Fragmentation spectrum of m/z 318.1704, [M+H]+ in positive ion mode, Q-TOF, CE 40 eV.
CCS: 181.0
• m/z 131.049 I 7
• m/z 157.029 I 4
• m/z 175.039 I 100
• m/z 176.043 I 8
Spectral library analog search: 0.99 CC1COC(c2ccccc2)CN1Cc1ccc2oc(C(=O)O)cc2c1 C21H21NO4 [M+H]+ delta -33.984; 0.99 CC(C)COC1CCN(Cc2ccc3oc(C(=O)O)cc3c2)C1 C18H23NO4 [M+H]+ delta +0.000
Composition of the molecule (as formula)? C18H23NO4
Total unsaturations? 8
Resolved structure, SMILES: CC(C)C1CN(Cc2ccc3oc(C(=O)O)cc3c2)CCCO1
Known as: 5-{[2-(propan-2-yl)-1,4-oxazepan-4-yl]methyl}-1-benzofuran-2-carboxylic acid
